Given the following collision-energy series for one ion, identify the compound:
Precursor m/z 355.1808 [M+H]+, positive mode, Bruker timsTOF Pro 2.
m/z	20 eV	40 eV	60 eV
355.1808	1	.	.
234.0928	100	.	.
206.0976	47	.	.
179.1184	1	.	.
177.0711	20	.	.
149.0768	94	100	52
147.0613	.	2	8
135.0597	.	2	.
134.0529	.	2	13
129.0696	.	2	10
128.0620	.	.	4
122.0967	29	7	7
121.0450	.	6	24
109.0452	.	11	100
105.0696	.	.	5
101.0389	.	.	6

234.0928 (C13H13FNO2+) dominates at low energy and 109.0452 (C7H6F+) at high energy.
- Annotate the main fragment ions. 234.0928 C13H13FNO2+; 206.0976 C12H13FNO+; 177.0711 C11H10FO+; 149.0768 C10H10F+; 134.0529 C9H7F+; 122.0967 C8H12N+; 121.0450 C8H6F+; 109.0452 C7H6F+
- What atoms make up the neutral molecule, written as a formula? C21H23FN2O2
- Propose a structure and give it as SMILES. Cc1cccc(C)c1NC(=O)CNC(=O)C1(c2cccc(F)c2)CCC1
